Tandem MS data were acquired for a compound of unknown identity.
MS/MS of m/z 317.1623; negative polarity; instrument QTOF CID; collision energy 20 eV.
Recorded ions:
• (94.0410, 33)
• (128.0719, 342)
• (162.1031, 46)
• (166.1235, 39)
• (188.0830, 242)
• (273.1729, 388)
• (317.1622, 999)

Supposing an [M-H]- ion, M works out to 317.1623 + 1.0073 = 318.1696 Da.
We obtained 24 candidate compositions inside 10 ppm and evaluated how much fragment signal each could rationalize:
C16H22N4O3 +1.2 ppm, 100%
C14H27N2O4P -4.0 ppm, 100%
C15H27ClN2O3 -4.5 ppm, 100%
Rather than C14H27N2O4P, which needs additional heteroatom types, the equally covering C16H22N4O3 is selected (+1.2 ppm, RDBE 8).
Identify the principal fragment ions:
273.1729 C15H21N4O-, loss of carbon dioxide (CO2)
188.0830 C10H10N3O-, loss of C6H11NO2
166.1235 C10H16NO-, loss of C6H5N3O2
162.1031 C9H12N3-, loss of C7H9NO3
128.0719 C6H10NO2-, loss of C10H11N3O
94.0410 C4H4N3-, loss of C12H17NO3
Rough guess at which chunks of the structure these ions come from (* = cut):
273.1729 *C1CCCCN1C(=O)C1CCN(c2cnccn2)CC1
188.0830 *C(=O)C1CCN(c2cnccn2)CC1
162.1031 *C1CCN(c2cnccn2)CC1
128.0719 *N1CCCCC1C(=O)O
Match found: C16H22N4O3 / O=C(O)C1CCCCN1C(=O)C1CCN(c2cnccn2)CC1
